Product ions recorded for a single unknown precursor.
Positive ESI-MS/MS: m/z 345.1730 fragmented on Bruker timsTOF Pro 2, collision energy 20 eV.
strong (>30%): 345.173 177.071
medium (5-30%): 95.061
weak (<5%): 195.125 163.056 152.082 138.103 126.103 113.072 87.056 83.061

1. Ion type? [M+H]+
2. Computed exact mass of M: 344.1649
3. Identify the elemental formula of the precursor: C18H22FN4O2+
4. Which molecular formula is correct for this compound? C18H21FN4O2
5. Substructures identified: urea, benzene ring, furan, pyrazole, aryl fluoride
6. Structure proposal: Cc1c(C(C)NC(=O)N(C)Cc2cnn(C)c2)oc2ccc(F)cc12
